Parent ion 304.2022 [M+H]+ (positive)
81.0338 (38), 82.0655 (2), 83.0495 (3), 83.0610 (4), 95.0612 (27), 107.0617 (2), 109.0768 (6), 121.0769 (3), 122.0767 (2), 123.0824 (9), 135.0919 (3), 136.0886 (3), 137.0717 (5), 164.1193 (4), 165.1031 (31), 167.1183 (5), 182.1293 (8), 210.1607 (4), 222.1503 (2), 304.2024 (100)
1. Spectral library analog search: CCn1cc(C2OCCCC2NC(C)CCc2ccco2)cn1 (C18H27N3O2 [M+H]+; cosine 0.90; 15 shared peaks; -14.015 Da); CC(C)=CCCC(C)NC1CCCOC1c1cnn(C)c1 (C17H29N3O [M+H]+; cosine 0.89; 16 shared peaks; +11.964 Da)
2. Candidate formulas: C17H25N3O2 (+0.8 ppm), C12H25F4N3O (+5.1 ppm), C15H24F3N3 (+8.9 ppm); 10 CHNOPSFCl formulas within 10 ppm
3. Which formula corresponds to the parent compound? C17H25N3O2
4. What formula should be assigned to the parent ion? C17H26N3O2+
5. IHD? 7
6. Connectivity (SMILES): CC(CCc1ccco1)NC1CCCOC1c1cnn(C)c1
7. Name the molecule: (2R,3S)-N-[4-(furan-2-yl)butan-2-yl]-2-(1-methyl-1H-pyrazol-4-yl)oxan-3-amine
8. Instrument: Bruker timsTOF Pro 2
9. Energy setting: 20/40/60 eV combined
10. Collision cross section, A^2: 168.7
